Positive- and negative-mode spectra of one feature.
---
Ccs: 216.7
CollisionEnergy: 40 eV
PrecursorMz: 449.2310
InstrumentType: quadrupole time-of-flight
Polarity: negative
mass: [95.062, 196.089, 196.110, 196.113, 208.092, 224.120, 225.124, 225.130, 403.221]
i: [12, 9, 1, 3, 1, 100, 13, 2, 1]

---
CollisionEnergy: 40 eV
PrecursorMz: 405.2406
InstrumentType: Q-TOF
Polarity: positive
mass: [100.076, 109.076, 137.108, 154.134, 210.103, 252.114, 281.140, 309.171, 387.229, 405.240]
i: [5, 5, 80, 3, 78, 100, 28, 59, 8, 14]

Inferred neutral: 404.2328 from 449.2310 as [M+HCOO]-, 404.2333 from 405.2406 as [M+H]+
Question: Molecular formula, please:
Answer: C23H28N6O
Question: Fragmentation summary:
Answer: from the [M+HCOO]- precursor, 224.120 C14H14N3-, 196.089 C12H10N3-, 95.062 C5H7N2-
Question: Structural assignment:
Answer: Cc1cc(C)n(CCCNC(=O)CCc2c(C)nc3c4ccccc4nn3c2C)n1
Question: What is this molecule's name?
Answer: N-[3-(3,5-dimethyl-1H-pyrazol-1-yl)propyl]-3-{2,4-dimethylpyrimido[1,2-b]indazol-3-yl}propanamide
